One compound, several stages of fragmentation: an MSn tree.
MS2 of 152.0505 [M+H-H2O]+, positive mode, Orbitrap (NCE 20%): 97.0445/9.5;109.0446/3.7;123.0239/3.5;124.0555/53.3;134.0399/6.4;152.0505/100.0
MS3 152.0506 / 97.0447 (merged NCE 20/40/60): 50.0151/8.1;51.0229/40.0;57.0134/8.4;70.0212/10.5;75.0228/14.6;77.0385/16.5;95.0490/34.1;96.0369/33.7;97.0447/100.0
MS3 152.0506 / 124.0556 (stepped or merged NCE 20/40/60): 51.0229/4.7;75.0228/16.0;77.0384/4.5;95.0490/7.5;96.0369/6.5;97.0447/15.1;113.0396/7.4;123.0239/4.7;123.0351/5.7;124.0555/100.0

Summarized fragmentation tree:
C8H7FNO+, minus C2HNO gives C6H6F+
C8H7FNO+, minus CO gives C7H7FN+
{"formula": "C8H8FNO2", "smiles": "CNc1ccc(F)cc1C(=O)O"}
